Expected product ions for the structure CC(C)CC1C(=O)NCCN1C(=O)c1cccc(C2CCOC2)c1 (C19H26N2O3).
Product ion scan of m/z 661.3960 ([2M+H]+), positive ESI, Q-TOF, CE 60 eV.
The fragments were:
175.0765 <123> (C11H11O2+)
218.1183 <999> (C13H16NO2+)
303.2074 <283> (C18H27N2O2+)
331.2025 <28> (C19H27N2O3+)
